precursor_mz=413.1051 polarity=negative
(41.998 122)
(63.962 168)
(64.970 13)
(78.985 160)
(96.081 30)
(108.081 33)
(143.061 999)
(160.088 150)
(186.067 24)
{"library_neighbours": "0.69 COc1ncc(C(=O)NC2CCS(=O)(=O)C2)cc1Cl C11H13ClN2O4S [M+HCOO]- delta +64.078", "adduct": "[M+Cl]-", "formula": "C17H22N4O4S", "fragments": "160.088 C9H10N3-; 108.081 C7H10N-; 96.081 C6H10N-; 78.985 CH3O2S-; 63.962 O2S-; 41.998 CNO-", "diagnostic_ions": "41.998 = cyanate", "smiles": "CC(NC(=O)N1CCOC2(CCS(=O)(=O)C2)C1)c1nc2ccccc2[nH]1", "instrument": "Orbitrap ID-X", "collision_energy": "NCE 60"}
